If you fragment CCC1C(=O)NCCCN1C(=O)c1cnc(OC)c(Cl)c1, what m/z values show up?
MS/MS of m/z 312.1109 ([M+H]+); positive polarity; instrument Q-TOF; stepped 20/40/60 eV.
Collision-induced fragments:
Abundant (>30%) | 170.001 [C7H5ClNO2+],227.059 [C10H12ClN2O2+]
Less abundant (5-30%) | 284.116 [C13H19ClN3O2+],142.006 [C6H5ClNO+],72.984,114.011 [C5H5ClN+]
Low abundance (<5%) | 126.982 [C5H2ClNO+],312.112 [C14H19ClN3O3+],128.976
CCS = 171.5
